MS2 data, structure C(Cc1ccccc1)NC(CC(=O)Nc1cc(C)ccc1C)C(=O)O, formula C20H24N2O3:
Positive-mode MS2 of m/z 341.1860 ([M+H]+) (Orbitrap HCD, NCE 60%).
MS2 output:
m/e | INTENSITY | Ion
79.0539 | 3 | C6H7+
103.0540 | 2 | C8H7+
105.0696 | 100 | C8H9+
107.0727 | 5 | C7H9N+
122.0962 | 30 | C8H12N+
132.0806 | 29 | C9H10N+
164.1069 | 4 | C10H14NO+
